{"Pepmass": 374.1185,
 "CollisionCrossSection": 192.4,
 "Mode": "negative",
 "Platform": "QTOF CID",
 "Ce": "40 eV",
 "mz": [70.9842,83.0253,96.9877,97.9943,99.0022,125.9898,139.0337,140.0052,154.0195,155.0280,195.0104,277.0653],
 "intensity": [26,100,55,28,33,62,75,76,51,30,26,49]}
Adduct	[M-H]-
Formula	C18H21N3O4S
Smiles	COc1ccc(CN(C(=O)c2csc(NC(C)=O)n2)C2CC2)c(OC)c1
